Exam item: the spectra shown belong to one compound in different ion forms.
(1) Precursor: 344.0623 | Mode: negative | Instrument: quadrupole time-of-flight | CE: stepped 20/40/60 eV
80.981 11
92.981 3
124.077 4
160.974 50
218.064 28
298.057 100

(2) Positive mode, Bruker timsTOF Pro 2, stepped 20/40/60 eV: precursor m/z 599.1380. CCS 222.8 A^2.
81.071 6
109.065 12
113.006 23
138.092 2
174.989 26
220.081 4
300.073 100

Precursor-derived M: 299.0641 from 344.0623 as [M+HCOO]-; 299.0654 from 599.1380 as [2M+H]+.
- Suggest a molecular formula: C13H17NO3S2
- Label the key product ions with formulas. from the [2M+H]+ precursor, 300.073 C13H18NO3S2+, 174.989 C6H7O2S2+, 109.065 C7H9O+, 81.071 C6H9+
- Elucidated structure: c1(CNC(=O)C2CC2C2CC2)ccc(S(C)(=O)=O)s1
